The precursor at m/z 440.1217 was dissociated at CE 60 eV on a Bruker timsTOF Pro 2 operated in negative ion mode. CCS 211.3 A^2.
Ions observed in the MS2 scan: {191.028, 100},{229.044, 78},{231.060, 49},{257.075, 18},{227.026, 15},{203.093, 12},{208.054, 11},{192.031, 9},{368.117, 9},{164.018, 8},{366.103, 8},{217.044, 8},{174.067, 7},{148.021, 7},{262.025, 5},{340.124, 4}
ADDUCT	[M-H]-
NEUTRAL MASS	441.1293
PRECURSOR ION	C21H22N5O2S2-
FRAGMENTS	231.060 C12H11N2OS-; 229.044 C12H9N2OS-; 191.028 C9H7N2OS-
FORMULA	C21H23N5O2S2
RDBE	13
GROUPS	lactam, thioether, thiophene, pyrazole, pyrimidine
SMILES	C=CCn1c(SC2CCN(c3cc(C)nn3C)C2=O)nc2sc3c(c2c1=O)CCC3
